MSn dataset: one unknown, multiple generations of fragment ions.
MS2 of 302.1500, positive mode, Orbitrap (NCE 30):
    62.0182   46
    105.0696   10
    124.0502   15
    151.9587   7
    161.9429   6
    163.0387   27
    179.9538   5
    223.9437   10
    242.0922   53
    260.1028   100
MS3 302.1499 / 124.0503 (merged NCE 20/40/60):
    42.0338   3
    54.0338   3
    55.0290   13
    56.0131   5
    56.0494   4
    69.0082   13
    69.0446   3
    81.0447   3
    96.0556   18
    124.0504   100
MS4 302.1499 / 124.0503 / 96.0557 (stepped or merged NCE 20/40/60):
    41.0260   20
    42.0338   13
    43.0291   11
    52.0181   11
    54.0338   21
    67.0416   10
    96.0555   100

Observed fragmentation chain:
C16H20N3O3+, minus C11H14O2 gives C5H6N3O+, minus CO gives C4H6N3+
adduct: [M+H]+
formula: C16H19N3O3
smiles: Cc1cc(NC(=O)c2ccc3c(c2)OCCO3)n(C(C)C)n1
